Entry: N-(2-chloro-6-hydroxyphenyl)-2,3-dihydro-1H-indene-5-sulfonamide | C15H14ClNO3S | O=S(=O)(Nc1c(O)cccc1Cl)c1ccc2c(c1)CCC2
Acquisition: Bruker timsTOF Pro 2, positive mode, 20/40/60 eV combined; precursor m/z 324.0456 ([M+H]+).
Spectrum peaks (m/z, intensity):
strong (>30%): 115.0546 [C9H7+] 117.0703 [C9H9+] 143.0137 181.0321 [C9H9O2S+]
medium (5-30%): 91.0547 [C7H7+] 107.0369 [C6H5NO+] 142.0057 [C6H5ClNO+] 145.0766
Ion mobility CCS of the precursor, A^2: 174.1
